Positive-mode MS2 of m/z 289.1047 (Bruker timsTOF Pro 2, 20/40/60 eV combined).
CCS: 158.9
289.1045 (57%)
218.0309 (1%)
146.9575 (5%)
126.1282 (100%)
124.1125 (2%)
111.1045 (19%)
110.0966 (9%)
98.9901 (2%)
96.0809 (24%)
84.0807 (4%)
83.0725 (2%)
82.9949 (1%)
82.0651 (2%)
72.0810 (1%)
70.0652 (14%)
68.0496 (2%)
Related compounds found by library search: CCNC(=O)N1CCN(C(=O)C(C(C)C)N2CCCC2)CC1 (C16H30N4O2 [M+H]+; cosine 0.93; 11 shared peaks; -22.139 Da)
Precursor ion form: [M+H]+
MolecularFormula: C12H20N2O2S2
Interpreted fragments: 126.1282 C8H16N+; 111.1045 C7H13N+; 110.0966 C7H12N+; 96.0809 C6H10N+; 70.0652 C4H8N+
Any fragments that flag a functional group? 70.0652 = pyrrolinium (proline/pyrrolidine immonium)
How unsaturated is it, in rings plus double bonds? 4
Structure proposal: N1(CC(C)(C)NS(=O)(=O)c2cccs2)CCCC1
Q: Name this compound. N-[2-methyl-1-(pyrrolidin-1-yl)propan-2-yl]thiophene-2-sulfonamide
